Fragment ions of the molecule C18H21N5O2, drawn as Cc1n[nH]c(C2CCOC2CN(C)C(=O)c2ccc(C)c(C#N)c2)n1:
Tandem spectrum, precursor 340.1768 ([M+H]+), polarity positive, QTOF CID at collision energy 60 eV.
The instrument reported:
> 30 %: 116.0501 [C8H6N+], 144.0465, 89.0390 [C7H5+]
5–30 %: 136.0881 [C7H10N3+], 124.0875 [C6H10N3+], 122.0715 [C6H8N3+], 121.0642 [C8H9O+], 138.1030 [C7H12N3+], 110.0720 [C5H8N3+], 166.0981 [C8H12N3O+], 96.0561 [C4H6N3+], 78.0343
≤ 5 %: 95.0606 [C5H7N2+], 148.0871 [C8H10N3+], 123.0791, 97.0635 [C6H9O+], 138.0670 [C6H8N3O+]
Ion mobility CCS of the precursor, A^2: 189.4
